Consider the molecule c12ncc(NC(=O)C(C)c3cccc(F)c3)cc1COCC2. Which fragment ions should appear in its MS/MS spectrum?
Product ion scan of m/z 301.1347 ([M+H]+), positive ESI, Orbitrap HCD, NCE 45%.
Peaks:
151.0867 999 C8H11N2O+
177.0661 754 C9H9N2O2+
271.1245 536 C16H16FN2O+
301.1353 467 C17H18FN2O2+
121.0761 428 C7H9N2+
147.0554 217 C8H7N2O+
123.0605 194 C8H8F+
150.0789 150 C8H10N2O+
152.0707 129
122.0601 91 C7H8NO+
103.0542 31 C8H7+
